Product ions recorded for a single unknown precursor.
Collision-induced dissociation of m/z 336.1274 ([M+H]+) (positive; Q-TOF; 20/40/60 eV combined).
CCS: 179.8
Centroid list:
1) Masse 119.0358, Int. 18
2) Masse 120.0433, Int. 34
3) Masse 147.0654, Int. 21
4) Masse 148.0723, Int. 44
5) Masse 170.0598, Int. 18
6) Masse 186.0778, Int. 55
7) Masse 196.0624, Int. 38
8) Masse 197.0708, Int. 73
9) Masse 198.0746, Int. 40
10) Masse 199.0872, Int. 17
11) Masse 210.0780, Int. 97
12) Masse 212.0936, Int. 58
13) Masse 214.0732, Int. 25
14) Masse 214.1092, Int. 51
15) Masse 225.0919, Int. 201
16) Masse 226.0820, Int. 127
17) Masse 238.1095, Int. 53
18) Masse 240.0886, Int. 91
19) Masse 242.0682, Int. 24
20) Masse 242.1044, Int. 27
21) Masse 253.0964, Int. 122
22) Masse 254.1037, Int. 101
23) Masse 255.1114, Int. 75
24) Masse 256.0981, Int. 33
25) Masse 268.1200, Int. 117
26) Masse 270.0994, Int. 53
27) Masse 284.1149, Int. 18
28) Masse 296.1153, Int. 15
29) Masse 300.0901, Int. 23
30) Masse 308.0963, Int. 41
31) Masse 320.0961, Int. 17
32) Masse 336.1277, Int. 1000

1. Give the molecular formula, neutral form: C15H15F2N5O2
2. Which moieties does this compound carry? methoxy, aniline nitrogen, benzene ring, imidazole, pyrimidine
3. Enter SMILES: CCn1cnc2c(Nc3ccc(OC(F)F)c(OC)c3)ncnc21
4. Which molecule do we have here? N-[4-(difluoromethoxy)-3-methoxyphenyl]-9-ethyl-9H-purin-6-amine
